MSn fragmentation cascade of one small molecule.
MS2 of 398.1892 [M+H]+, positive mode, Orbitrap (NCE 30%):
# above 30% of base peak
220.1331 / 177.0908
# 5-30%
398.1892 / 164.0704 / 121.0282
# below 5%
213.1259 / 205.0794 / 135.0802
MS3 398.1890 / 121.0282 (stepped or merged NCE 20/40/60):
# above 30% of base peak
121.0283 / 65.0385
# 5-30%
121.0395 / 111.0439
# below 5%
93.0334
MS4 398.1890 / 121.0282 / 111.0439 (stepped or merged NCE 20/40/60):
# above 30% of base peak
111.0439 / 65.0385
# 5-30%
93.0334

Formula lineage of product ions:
C22H28N3O2S+, minus C15H23N3S gives C7H5O2+
{"formula": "C22H27N3O2S", "smiles": "CCCCOc1ccc(C(=O)NCCn2nc(C)c(-c3ccsc3)c2C)cc1"}
